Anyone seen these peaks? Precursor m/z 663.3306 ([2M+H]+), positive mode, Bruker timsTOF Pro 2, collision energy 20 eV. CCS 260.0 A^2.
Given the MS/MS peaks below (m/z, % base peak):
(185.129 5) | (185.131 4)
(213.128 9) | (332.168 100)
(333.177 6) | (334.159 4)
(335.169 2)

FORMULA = C19H25NO2S
FRAGMENTS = 332.168 C19H26NO2S+, 213.128 C15H17O+, 185.131 C14H17+
SMILES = O=C(N1CCS(=O)CC1)C1(Cc2ccccc2)CC2CCC1C2
